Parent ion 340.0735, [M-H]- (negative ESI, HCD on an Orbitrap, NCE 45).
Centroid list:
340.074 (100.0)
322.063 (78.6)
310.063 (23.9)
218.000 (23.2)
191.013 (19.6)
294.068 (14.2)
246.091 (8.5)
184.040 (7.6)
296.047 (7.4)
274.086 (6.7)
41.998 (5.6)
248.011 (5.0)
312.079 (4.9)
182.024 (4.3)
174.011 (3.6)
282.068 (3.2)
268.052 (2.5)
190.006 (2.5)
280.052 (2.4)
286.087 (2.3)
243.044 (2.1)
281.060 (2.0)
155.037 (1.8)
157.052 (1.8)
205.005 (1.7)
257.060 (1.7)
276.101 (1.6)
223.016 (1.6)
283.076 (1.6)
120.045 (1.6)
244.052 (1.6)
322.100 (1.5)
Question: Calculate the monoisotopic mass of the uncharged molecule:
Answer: 341.0819
Question: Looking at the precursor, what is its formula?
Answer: C19H15ClNO3-
Question: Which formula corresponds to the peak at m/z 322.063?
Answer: C19H13ClNO2-
Question: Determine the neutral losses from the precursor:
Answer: H2O (water) to 322.063; CH2O (formaldehyde) to 310.063
Question: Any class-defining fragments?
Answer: 41.998 = cyanate
Question: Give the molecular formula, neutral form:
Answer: C19H16ClNO3
Question: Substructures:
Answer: amide; alcohol; benzene ring; furan; aryl chloride
Question: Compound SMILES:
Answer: Cc1cccc(C(=O)Nc2ccc(-c3ccc(CO)o3)c(Cl)c2)c1
